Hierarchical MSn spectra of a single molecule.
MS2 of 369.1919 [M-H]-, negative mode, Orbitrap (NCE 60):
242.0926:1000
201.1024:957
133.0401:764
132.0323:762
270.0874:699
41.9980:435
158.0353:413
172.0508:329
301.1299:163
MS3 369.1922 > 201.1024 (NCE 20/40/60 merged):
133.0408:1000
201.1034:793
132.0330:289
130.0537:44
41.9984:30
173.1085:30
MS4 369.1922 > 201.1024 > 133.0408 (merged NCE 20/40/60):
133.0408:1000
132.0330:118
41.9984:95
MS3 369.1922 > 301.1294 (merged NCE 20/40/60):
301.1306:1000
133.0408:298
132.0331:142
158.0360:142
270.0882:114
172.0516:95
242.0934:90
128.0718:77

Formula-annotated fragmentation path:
C20H25N4O3- -(C8H12N2O2)-> C12H13N2O- -(C5H8)-> C7H5N2O-
C20H25N4O3- -(C5H8)-> C15H17N4O3-
FORMULA	C20H26N4O3
SMILES	CNC(=O)C1CCCCN1C(=O)c1ccc2c(c1)[nH]c(=O)n2C1CCCC1
